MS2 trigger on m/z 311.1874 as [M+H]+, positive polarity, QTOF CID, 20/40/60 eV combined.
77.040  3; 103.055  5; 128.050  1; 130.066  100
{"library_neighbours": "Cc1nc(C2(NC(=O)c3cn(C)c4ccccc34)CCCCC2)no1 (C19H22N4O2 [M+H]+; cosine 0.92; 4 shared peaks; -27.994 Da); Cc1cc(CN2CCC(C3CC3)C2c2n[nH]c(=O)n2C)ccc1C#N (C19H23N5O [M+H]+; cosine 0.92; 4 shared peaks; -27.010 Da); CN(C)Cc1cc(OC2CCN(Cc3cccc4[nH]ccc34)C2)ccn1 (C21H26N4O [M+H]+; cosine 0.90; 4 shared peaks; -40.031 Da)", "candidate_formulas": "C18H22N4O (+2.5 ppm), C8H20F2N10O (+3.7 ppm), C10H26N6O3S (+4.6 ppm), C13H28FN2O3P (-6.6 ppm), C12H27ClN4O3 (+9.5 ppm); 23 CHNOPSFCl formulas within 10 ppm", "formula": "C18H22N4O", "precursor_ion": "C18H23N4O+", "groups": "alcohol, secondary amine, benzene ring, indole, pyrazole", "smiles": "OC1CC(Cn2cccn2)CC1NCc1cccc2cc[nH]c12"}
